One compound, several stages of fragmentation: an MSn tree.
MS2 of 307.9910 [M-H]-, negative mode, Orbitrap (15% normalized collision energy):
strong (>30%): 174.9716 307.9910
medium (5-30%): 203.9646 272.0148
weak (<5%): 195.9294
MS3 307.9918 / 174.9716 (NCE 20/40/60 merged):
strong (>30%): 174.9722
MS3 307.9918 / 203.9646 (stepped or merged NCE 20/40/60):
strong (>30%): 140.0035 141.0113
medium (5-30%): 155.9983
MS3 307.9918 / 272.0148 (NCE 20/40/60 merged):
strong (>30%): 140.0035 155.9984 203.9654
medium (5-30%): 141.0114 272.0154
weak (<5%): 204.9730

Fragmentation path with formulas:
C11H12Cl2NO3S-, minus ClH gives C11H11ClNO3S-
{"formula": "C11H13Cl2NO3S", "smiles": "Cc1ccc(Cl)c(S(=O)(=O)NC(=O)C(C)C)c1Cl"}
